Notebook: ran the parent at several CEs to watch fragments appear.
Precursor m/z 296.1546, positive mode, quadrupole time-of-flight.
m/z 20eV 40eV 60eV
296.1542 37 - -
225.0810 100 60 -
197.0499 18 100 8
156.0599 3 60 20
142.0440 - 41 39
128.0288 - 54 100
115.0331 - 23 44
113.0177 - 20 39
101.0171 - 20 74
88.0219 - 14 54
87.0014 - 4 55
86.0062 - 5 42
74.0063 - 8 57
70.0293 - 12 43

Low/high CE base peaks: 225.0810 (C9H13N4OS+) / 128.0288 (C4H6N3S+).
1. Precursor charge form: [M+H]+
2. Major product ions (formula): 225.0810 C9H13N4OS+, 197.0499 C7H9N4OS+, 156.0599 C6H10N3S+, 142.0440 C5H8N3S+, 128.0288 C4H6N3S+, 113.0177 C4H5N2S+, 101.0171 C3H5N2S+, 87.0014 C2H3N2S+
3. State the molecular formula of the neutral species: C13H21N5OS
4. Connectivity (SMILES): Cc1nsc(N2CCCN(C(=O)NC3CC3C)CC2)n1
